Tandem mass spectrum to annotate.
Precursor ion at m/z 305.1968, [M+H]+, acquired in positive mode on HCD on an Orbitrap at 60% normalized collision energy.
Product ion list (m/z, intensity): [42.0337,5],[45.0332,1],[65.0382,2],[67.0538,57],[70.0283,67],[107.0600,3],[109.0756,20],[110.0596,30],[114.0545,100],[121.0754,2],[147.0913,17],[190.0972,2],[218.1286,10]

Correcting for [M+H]+, the parent compound comes out at 305.1968 - 1.0073 = 304.1895 Da.
Filtering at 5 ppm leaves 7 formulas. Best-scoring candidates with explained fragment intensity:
C16H24N4O2 -1.3 ppm, 100%
C11H25ClN8 +1.5 ppm, 30%
C15H28O6 +3.1 ppm, 18%
C9H24N10S -3.6 ppm, 28%
C9H21FN10O +3.7 ppm, 63%
Formula C16H24N4O2 matches the most product ion signal (-1.3 ppm, 7 rings plus double bonds).
Main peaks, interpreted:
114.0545 C5H8NO2+, loss of C11H17N3
110.0596 C6H8NO+, loss of C10H17N3O
109.0756 C6H9N2+, loss of C10H16N2O2
70.0283 C3H4NO+, loss of C13H21N3O
67.0538 C5H7+, loss of C11H18N4O2
Formula C16H24N4O2 - structure CN(c1ccccn1)C1CCN(C(=O)N2CCOCC2)CC1.
